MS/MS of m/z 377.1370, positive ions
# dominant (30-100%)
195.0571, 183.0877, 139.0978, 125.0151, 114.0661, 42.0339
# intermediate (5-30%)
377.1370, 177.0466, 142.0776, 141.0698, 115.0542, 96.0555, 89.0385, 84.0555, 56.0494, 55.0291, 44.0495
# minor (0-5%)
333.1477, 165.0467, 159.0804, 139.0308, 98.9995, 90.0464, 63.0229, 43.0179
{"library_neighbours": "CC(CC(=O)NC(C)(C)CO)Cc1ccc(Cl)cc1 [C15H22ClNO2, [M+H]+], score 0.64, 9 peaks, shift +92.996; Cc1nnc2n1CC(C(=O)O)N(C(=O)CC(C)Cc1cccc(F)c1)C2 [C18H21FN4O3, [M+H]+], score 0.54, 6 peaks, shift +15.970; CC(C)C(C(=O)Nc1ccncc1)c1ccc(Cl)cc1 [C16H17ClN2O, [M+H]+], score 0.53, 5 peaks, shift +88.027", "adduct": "[M+H]+", "formula": "C18H21ClN4O3", "groups": "carboxylic acid, amide, benzene ring, aryl chloride", "smiles": "C1C(C(=O)O)N(C(=O)CC(C)Cc2ccc(Cl)cc2)Cc2nnc(C)n21", "name": "7-[4-(4-chlorophenyl)-3-methylbutanoyl]-3-methyl-5H,6H,7H,8H-[1,2,4]triazolo[4,3-a]pyrazine-6-carboxylic acid", "instrument": "Orbitrap ID-X, MSn scans merged into one pseudo-MS2", "collision_energy": "merged NCE 20/30/40/60"}
